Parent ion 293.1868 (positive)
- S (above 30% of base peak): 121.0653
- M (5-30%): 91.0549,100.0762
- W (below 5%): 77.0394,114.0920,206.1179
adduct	[M+H]+
candidate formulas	C16H24N2O3 (+2.8 ppm), C14H21FN6 (-5.6 ppm), C13H28N2O3S (-8.7 ppm), C16H27ClF2 (+8.9 ppm), C11H22F2N6O (-9.6 ppm); 14 CHNOPSFCl formulas within 10 ppm
formula	C16H24N2O3
diagnostic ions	100.0762 = methylene-morpholinium, 91.0549 = benzyl/tropylium, 77.0394 = phenyl
groups	amide; methoxy; tertiary amine; benzene ring; morpholine
smiles	COC(C(=O)N(C)CCN1CCOCC1)c1ccccc1
instrument	Bruker timsTOF Pro 2
collision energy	40 eV
ccs	167.0
